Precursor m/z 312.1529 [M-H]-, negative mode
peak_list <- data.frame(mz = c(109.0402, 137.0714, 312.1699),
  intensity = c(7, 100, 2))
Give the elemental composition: C15H21F2N3O2. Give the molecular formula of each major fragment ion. 137.0714 C7H9N2O-; 109.0402 C5H5N2O-. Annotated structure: CCOc1cccc(NC(=O)NC2(C)CCC(F)(F)CC2)n1. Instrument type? Orbitrap ID-X. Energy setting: NCE 20%.
